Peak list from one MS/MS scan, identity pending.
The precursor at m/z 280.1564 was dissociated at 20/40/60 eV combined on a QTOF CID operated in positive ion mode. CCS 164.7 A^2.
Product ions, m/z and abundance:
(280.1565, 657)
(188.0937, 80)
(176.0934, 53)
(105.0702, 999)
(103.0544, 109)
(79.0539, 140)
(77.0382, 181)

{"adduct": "[M+H]+", "formula": "C16H17N5", "smiles": "Cc1ccccc1CNc1ncnc2c1ncn2C1CC1"}
